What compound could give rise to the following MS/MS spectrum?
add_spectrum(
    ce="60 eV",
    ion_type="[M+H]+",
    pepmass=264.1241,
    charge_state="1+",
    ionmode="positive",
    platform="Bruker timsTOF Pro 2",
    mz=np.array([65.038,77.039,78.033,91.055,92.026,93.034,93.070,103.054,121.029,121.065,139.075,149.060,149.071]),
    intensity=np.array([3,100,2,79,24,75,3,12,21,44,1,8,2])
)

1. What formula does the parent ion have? C14H18NO4+
2. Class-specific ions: 77.039 = phenyl
3. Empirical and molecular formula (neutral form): C14H17NO4
4. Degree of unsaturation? 7
5. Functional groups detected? carboxylic acid; amide; benzene ring; pyrrolidine
6. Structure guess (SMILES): CCOc1cccc(C(=O)N2CCC(C(=O)O)C2)c1
